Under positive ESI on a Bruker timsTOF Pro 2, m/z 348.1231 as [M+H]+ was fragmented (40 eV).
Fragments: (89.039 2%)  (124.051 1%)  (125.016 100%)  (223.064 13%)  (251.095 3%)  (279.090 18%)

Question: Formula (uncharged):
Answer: C16H18ClN5O2
Question: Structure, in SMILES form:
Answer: O=C(CCn1cncn1)N1CCN(Cc2ccc(Cl)cc2)C(=O)C1
